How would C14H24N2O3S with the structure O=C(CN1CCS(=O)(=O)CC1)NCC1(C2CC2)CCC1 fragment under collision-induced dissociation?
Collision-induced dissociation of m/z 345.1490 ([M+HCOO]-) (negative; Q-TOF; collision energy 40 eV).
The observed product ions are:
{[299.142,3] C14H23N2O3S-, [235.181,24] C14H23N2O-, [207.150,74] C12H19N2O-, [193.137,4], [181.135,100] C10H17N2O-, [111.024,10], [105.001,7] C3H5O2S-, [78.985,19] CH3O2S-}
Collision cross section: 181.1
